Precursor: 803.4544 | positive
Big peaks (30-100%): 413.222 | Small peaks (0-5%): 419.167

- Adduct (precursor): [2M+Na]+
- Monoisotopic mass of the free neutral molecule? 390.2319
- Molecular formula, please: C22H31FN2O3
- Instrument: Bruker timsTOF Pro 2
- Collision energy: 40 eV
- Collision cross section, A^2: 281.1
